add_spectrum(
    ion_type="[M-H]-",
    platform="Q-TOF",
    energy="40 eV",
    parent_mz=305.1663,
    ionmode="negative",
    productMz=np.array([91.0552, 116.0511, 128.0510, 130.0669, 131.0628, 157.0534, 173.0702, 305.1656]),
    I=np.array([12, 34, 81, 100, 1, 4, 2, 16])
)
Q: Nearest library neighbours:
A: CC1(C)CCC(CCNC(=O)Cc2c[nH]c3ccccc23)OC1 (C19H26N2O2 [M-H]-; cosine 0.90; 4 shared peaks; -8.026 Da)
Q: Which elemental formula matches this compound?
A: C20H22N2O
Q: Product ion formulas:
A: 157.0534 C10H7NO-, 130.0669 C9H8N-, 128.0510 C9H6N-, 116.0511 C8H6N-, 91.0552 C7H7-
Q: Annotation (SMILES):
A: CCC(NC(=O)Cc1c[nH]c2ccccc12)c1ccc(C)cc1
Q: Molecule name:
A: 2-(1H-indol-3-yl)-N-[1-(4-methylphenyl)propyl]acetamide
